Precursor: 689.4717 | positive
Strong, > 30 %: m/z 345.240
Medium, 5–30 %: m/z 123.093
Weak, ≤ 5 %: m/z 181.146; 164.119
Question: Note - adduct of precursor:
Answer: [2M+H]+
Question: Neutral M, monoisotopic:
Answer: 344.2325
Question: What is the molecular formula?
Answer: C18H28N6O
Question: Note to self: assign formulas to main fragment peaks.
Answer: 345.240 C18H29N6O+, 123.093 C7H11N2+
Question: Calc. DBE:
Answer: 8
Question: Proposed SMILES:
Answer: Cc1nn(C)c(C)c1CCC(=O)NC1CCc2nnc(C(C)C)n2C1
Question: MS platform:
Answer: Bruker timsTOF Pro 2
Question: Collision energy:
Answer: stepped 20/40/60 eV
Question: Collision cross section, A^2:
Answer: 251.9
